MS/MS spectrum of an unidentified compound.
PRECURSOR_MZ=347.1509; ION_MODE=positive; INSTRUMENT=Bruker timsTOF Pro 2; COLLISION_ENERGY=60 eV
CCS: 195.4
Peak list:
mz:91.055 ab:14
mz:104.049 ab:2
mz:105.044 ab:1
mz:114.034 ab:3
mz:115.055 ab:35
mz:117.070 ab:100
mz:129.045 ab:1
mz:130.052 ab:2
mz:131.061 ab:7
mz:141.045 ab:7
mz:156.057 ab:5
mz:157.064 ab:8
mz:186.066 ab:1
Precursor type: [M+H]+
Neutral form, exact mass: 346.1430
Which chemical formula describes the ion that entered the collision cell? C20H19N4O2+
What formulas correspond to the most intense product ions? 156.057 C9H6N3+, 141.045 C9H5N2+, 117.070 C9H9+, 115.055 C9H7+, 91.055 C7H7+
Assign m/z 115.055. C9H7+
Assign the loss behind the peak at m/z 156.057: C11H13NO2
Which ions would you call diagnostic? 91.055 = benzyl/tropylium
Suggest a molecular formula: C20H18N4O2
Hydrogen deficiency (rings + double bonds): 14
Detected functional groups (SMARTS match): amide; benzene ring; pyrazole
Predicted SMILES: NC(=O)c1ccn(-c2ccc(NC(=O)C3CCc4ccccc43)cc2)n1
